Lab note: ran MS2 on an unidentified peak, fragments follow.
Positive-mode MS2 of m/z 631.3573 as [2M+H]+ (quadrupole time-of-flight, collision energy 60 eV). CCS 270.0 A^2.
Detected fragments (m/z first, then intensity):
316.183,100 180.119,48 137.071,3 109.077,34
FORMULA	C18H22FN3O
SMILES	Cc1n[nH]c(C)c1CC(=O)N1CCC(c2ccccc2F)CC1
NAME	2-(3,5-dimethyl-1H-pyrazol-4-yl)-1-[4-(2-fluorophenyl)piperidin-1-yl]ethan-1-one
